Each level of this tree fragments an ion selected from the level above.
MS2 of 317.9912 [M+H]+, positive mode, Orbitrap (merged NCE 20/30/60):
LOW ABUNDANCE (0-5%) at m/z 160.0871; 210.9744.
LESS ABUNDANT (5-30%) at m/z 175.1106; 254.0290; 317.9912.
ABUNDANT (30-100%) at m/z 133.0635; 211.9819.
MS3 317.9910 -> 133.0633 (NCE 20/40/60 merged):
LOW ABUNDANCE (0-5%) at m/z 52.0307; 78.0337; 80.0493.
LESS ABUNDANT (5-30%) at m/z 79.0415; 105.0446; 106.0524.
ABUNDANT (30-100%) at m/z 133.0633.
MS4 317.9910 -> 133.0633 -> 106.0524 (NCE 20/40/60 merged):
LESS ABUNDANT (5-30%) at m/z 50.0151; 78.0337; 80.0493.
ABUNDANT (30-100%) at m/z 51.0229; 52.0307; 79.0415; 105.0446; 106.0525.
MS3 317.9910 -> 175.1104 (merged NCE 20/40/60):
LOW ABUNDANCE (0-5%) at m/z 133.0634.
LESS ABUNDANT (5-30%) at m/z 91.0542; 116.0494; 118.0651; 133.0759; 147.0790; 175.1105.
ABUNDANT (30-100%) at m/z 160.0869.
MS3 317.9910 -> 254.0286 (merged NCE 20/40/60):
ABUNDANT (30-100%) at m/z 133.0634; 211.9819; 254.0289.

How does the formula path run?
C10H13BrN3O2S+ -(C3H6BrO2S)-> C7H7N3+ -(CHN)-> C6H6N2+
Formula: C10H12BrN3O2S
Smiles: CC(C)S(=O)(=O)n1c(N)nc2ccc(Br)cc21
Name: 6-bromo-1-(isopropylsulfonyl)-1H-benzimidazol-2-amine
